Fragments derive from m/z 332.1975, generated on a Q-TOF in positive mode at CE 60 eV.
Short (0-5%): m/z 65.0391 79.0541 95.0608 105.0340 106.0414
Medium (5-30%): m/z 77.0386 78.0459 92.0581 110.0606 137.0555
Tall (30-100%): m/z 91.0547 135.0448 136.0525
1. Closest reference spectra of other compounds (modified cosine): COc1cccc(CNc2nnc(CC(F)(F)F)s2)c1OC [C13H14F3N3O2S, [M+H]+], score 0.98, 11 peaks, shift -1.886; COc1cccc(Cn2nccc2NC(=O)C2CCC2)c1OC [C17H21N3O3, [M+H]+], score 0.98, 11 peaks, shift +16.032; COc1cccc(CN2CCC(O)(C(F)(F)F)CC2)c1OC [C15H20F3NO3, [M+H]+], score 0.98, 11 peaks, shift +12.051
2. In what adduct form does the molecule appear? [M+H]+
3. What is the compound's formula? C18H25N3O3
4. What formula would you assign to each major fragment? 136.0525 C6H6N3O+; 135.0448 C8H7O2+; 110.0606 C6H8NO+; 91.0547 C7H7+; 77.0386 C6H5+
5. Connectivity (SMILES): COc1cccc(CNC2CCCOC2c2cnn(C)c2)c1OC
